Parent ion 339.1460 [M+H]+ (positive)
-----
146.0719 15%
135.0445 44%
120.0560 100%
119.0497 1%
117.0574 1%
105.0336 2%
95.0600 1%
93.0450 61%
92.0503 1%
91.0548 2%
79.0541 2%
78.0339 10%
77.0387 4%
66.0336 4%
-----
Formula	C18H18N4O3
Fragments	146.0719 C8H8N3+; 135.0445 C8H7O2+; 120.0560 C6H6N3+; 78.0339 C5H4N+; 77.0387 C6H5+
Smiles	CC(NC(=O)CCc1ccc2c(c1)OCO2)c1nnc2ccccn12
Instrument	Bruker timsTOF Pro 2
Collision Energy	60 eV
Ccs	169.4
